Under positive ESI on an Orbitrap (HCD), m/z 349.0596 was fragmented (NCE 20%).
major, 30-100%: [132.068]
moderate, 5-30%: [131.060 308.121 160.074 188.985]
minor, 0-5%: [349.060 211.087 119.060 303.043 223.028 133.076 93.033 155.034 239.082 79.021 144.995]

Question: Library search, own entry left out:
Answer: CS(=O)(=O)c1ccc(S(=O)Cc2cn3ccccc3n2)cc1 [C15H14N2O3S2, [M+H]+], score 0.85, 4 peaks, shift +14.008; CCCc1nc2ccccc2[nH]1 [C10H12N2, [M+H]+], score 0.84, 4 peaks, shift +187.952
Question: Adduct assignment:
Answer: [M+H]+
Question: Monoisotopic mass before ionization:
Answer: 348.0528
Question: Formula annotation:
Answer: C14H12N4O5S
Question: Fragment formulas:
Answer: 188.985 C6H5O5S+; 160.074 C8H8N4+
Question: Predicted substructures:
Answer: carboxylic acid; aniline nitrogen; sulfonamide; benzene ring; furan
Question: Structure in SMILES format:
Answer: Cc1oc(C(=O)O)cc1S(=O)(=O)Nc1ccccc1-n1ccnn1
